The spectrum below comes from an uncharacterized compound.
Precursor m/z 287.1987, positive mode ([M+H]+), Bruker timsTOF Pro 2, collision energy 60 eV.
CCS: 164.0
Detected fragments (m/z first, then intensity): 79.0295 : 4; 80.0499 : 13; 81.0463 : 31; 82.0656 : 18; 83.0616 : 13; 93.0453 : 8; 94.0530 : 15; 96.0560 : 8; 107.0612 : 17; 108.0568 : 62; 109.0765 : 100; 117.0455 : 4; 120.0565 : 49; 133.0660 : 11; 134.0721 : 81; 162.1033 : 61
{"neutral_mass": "286.1906", "precursor_ion": "C15H23N6+", "fragments": "162.1033 C9H12N3+; 134.0721 C7H8N3+; 120.0565 C6H6N3+; 109.0765 C6H9N2+; 108.0568 C5H6N3+; 107.0612 C6H7N2+; 82.0656 C5H8N+; 81.0463 C4H5N2+", "formula": "C15H22N6", "rdbe": "8", "groups": "secondary amine, aniline nitrogen, piperidine, pyrazole", "smiles": "CC(NC1CCCN(c2cccnn2)C1)c1ccnn1C"}
